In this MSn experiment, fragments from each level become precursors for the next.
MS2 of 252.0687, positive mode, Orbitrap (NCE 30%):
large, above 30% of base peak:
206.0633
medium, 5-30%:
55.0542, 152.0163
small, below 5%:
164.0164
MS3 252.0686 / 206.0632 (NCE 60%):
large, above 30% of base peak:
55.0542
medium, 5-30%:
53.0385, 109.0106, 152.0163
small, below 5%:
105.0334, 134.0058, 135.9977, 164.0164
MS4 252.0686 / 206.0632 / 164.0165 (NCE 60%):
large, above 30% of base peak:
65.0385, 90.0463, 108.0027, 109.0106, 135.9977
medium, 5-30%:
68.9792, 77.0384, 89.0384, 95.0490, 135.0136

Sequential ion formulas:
C12H14NO3S+, minus CH2O2 gives C11H12NOS+, minus C3H6 gives C8H6NOS+
Selected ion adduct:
[M+H]+
Neutral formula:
C12H13NO3S
Write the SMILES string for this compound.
c1ccc2c(=O)n(C(C(=O)O)C(C)C)sc2c1
